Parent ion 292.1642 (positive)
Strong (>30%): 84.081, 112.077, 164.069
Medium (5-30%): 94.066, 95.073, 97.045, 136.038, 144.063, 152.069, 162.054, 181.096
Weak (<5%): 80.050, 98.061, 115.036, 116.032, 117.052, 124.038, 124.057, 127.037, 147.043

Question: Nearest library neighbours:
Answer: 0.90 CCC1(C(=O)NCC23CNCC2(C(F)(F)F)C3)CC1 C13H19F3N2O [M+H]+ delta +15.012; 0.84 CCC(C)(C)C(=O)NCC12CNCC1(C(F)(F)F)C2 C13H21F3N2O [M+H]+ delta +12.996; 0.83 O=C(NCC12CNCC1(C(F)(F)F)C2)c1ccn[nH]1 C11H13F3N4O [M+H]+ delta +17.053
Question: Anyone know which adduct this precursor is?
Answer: [M+H]+
Question: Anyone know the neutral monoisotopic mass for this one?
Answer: 291.1558
Question: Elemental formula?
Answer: C13H20F3N3O
Question: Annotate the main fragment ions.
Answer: 181.096 C7H12F3N2+; 164.069 C7H9F3N+; 162.054 C7H7F3N+; 112.077 C6H10NO+; 84.081 C5H10N+
Question: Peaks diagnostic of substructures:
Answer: 84.081 = tetrahydropyridinium (piperidine type)
Question: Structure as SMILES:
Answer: CNC1CC(C(=O)NCC23CNCC2(C(F)(F)F)C3)C1
Question: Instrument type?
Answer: Bruker timsTOF Pro 2
Question: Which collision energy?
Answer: 40 eV
Question: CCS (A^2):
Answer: 166.8
